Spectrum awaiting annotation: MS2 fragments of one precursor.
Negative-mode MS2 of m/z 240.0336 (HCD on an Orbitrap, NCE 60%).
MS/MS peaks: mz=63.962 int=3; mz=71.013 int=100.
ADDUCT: [M-H]-
NEUTRAL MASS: 241.0409
FORMULA: C10H11NO4S
SMILES: O=C(O)C1CCN1S(=O)(=O)c1ccccc1
